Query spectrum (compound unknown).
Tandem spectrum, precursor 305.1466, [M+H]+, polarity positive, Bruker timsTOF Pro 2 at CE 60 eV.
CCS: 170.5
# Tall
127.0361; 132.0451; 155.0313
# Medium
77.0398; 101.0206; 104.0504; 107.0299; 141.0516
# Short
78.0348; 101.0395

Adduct [M+H]+ -> M = 305.1466 - 1.0073 = 304.1393 Da
The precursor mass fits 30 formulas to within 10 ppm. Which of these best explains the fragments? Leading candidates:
C8H21FN4O7 -0.3 ppm, 67%
C14H19F3N2O2 -1.8 ppm, 81%
C17H18F2N2O +2.0 ppm, 100%
C15H23F2O2P -3.5 ppm, 73%
C14H22F2N2OS -9.1 ppm, 81%
Consensus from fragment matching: C17H18F2N2O (+2.0 ppm error, RDBE 9).
Going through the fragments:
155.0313 C8H5F2O+, loss of C9H14N2
132.0451 C8H6NO+, loss of C9H13F2N
127.0361 C7H5F2+, loss of C10H14N2O
The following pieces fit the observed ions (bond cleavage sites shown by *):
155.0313 *C(=O)c1cc(F)c(C)cc1F
132.0451 *Cc1ccccc1NC(*)=O
127.0361 *c1cc(F)c(C)cc1F
The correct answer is N-{2-[(ethylamino)methyl]phenyl}-2,5-difluoro-4-methylbenzamide, C17H18F2N2O, SMILES CCNCc1ccccc1NC(=O)c1cc(F)c(C)cc1F.
